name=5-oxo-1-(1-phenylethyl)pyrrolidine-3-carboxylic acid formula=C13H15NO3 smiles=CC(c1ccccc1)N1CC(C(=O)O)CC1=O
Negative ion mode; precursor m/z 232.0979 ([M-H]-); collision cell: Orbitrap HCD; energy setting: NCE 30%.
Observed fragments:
#Ion m/z, I
232.097, 100
188.107, 78
118.066, 24
202.087, 21
146.061, 16
40.019, 9
99.008, 8
